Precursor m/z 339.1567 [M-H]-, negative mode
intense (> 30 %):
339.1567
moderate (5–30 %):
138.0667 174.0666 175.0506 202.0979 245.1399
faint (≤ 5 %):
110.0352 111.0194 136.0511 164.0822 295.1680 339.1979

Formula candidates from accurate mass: C14H24ClF3N4 (-0.5 ppm), C9H21F5N6O2 (-1.9 ppm), C17H20N6O2 (-2.3 ppm), C14H29FN2O2S2 (-4.3 ppm); 25 CHNOPSFCl formulas within 5 ppm
Assigned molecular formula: C17H20N6O2
What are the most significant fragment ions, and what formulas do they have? 245.1399 C13H17N4O-; 202.0979 C11H12N3O-; 174.0666 C9H8N3O-; 138.0667 C6H8N3O-
Total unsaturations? 11
Elucidated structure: Cc1cc(C(=O)N(CC)CCNC(=O)c2ccn[nH]2)c2[nH]ncc2c1
Which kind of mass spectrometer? Orbitrap ID-X
Collision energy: NCE 20%
